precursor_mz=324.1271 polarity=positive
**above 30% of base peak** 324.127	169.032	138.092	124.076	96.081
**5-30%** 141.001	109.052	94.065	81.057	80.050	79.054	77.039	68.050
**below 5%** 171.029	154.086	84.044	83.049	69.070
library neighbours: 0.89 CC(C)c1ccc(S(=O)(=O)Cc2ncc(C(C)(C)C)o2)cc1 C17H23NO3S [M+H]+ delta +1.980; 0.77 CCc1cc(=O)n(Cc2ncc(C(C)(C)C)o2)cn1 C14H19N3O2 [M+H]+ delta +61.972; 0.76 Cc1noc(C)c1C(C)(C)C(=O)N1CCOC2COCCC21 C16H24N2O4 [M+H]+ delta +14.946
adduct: [M+H]+
neutral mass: 323.1191
candidate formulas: C16H21NO4S (+2.1 ppm), C18H23Cl2N (-2.9 ppm), C11H19F2N5O2S (-9.1 ppm); 45 CHNOPSFCl formulas within 10 ppm
formula: C16H21NO4S
fragments: 169.032 C8H9O2S+; 138.092 C8H12NO+; 124.076 C7H10NO+; 96.081 C6H10N+; 94.065 C6H8N+
smiles: CCOc1ccc(S(=O)(=O)Cc2ncc(C(C)(C)C)o2)cc1
name: 5-tert-butyl-2-[(4-ethoxybenzenesulfonyl)methyl]-1,3-oxazole
instrument: Bruker timsTOF Pro 2
collision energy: 20/40/60 eV combined
ccs: 182.0
